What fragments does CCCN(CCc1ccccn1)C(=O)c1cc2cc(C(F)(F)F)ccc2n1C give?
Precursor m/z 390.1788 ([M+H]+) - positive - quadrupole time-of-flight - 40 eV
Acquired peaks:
#1 (78.034 30)
#2 (106.066 639)
#3 (157.027 53)
#4 (191.119 54)
#5 (198.053 37)
#6 (212.069 31)
#7 (226.048 999)
CCS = 196.4
